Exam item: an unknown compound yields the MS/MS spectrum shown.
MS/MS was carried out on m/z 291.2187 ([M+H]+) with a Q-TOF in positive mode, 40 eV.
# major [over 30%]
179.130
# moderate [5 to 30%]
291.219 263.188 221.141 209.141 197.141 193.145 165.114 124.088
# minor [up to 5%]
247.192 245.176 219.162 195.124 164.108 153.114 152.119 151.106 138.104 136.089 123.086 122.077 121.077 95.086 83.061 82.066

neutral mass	290.2107
precursor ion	C16H27N4O+
fragments	263.188 C14H23N4O+, 209.141 C10H17N4O+, 179.130 C9H15N4+
neutral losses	C2H4 (ethylene) to 263.188
formula	C16H26N4O
rdbe	6
groups	aniline nitrogen
smiles	CCc1nnc(N2CCOCC(C3CCC3)C2)nc1CC
name	6-cyclobutyl-4-(5,6-diethyl-1,2,4-triazin-3-yl)-1,4-oxazepane
